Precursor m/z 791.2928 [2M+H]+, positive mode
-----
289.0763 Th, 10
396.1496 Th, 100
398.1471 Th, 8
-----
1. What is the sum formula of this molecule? C20H21N5O2S
2. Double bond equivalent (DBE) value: 13
3. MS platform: Bruker timsTOF Pro 2
4. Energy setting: 20 eV
5. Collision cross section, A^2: 263.7
